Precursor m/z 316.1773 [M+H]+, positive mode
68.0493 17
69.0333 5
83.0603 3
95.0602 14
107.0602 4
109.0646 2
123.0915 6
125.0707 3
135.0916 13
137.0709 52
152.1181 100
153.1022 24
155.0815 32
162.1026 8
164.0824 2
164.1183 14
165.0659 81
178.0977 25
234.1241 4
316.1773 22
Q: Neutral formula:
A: C16H21N5O2
Q: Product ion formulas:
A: 165.0659 C8H9N2O2+, 152.1181 C8H14N3+, 137.0709 C7H9N2O+
Q: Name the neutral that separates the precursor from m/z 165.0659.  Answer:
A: C8H13N3
Q: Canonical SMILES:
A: Cc1cnn(CC2CN(C(=O)Cn3cnc(C)c(C)c3=O)C2)c1
Q: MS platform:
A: Orbitrap ID-X
Q: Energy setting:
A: 45% (normalized)
